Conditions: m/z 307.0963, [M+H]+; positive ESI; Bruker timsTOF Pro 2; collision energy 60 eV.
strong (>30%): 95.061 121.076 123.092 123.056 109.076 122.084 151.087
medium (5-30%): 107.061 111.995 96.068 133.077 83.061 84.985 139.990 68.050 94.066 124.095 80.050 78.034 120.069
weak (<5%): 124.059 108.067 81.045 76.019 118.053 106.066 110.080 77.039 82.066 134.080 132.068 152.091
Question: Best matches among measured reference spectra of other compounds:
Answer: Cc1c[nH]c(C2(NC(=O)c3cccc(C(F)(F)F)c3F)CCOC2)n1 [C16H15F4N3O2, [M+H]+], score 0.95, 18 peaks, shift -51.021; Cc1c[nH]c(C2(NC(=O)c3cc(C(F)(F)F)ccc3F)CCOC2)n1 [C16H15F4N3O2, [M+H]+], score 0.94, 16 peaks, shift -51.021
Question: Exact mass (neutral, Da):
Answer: 306.0884
Question: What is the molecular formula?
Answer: C14H15ClN4O2
Question: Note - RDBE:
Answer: 9
Question: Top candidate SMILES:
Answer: Cc1c[nH]c(C2(NC(=O)c3ccncc3Cl)CCOC2)n1
